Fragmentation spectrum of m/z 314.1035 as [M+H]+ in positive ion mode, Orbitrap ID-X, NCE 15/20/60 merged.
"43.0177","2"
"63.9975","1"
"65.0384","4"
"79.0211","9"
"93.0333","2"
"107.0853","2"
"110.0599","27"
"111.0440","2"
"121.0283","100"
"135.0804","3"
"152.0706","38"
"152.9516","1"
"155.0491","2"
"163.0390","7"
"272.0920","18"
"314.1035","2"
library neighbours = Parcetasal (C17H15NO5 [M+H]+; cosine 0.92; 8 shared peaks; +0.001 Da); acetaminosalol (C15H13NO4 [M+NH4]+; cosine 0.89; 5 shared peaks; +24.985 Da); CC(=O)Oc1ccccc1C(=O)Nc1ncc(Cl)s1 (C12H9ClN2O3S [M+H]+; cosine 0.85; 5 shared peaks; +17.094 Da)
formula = C17H15NO5
precursor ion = C17H16NO5+
fragments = 272.0920 C15H14NO4+; 163.0390 C9H7O3+; 152.0706 C8H10NO2+; 121.0283 C7H5O2+; 110.0599 C6H8NO+; 65.0384 C5H5+
name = Benorilate
smiles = CC(=O)Nc1ccc(OC(=O)c2ccccc2OC(C)=O)cc1
